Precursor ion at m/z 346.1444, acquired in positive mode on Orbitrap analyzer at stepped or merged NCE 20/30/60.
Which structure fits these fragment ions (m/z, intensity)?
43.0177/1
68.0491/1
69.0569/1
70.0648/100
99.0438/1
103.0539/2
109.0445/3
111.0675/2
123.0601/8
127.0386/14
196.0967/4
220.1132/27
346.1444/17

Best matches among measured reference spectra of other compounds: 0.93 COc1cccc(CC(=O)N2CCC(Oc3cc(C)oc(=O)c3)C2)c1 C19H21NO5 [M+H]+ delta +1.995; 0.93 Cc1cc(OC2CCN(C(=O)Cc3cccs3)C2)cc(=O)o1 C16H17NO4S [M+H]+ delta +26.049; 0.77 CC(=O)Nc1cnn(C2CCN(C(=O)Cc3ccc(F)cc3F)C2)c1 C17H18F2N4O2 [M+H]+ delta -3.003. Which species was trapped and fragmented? [M+H]+. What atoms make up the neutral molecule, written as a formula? C19H20FNO4. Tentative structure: Cc1cc(OC2CCN(C(=O)CCc3ccccc3F)C2)cc(=O)o1.
